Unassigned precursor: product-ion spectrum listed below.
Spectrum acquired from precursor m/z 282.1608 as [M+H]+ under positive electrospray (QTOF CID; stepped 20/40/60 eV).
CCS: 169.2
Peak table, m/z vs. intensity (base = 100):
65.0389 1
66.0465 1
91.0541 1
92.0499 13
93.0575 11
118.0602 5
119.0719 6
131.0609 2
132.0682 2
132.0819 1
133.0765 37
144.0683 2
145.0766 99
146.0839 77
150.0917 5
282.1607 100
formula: C17H19N3O
groups: alcohol, aniline nitrogen, benzene ring, pyridine, imidazole
smiles: Cc1ccn2c(CNc3ccc(CCO)cc3)cnc2c1
